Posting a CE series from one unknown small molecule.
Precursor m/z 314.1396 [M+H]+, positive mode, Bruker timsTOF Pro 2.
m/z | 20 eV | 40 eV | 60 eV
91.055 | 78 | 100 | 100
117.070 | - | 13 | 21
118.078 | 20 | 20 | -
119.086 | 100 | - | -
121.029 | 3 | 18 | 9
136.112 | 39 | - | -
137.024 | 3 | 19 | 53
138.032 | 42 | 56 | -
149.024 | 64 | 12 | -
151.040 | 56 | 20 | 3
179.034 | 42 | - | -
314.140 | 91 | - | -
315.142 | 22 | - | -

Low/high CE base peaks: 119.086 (C9H11+) / 91.055 (C7H7+).
Peak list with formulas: 179.034 C9H7O4+, 151.040 C8H7O3+, 149.024 C8H5O3+, 137.024 C7H5O3+, 136.112 C9H14N+, 121.029 C7H5O2+, 119.086 C9H11+, 118.078 C9H10+. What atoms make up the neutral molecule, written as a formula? C18H19NO4. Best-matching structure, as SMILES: CC(CNC(=O)COc1ccc2c(c1)OCO2)c1ccccc1.
